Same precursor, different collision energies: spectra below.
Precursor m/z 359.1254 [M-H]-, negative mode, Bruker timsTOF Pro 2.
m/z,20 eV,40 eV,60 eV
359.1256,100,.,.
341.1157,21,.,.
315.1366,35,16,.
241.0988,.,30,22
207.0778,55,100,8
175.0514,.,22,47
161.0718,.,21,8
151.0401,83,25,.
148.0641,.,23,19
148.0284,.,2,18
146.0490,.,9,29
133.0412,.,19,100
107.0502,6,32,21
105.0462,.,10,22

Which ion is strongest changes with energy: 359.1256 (C18H19N2O6-) at the low end, 133.0412 (C7H5N2O-) at the high end.
Q: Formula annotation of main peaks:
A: 341.1157 C18H17N2O5-, 315.1366 C17H19N2O4-, 241.0988 C14H13N2O2-, 207.0778 C10H11N2O3-, 175.0514 C9H7N2O2-, 161.0718 C9H9N2O-, 151.0401 C8H7O3-, 148.0641 C8H8N2O-
Q: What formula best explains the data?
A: C18H20N2O6
Q: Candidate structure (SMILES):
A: COc1cc(NC(=O)C2CC=CCC2C(=O)O)ccc1N1CCOC1=O
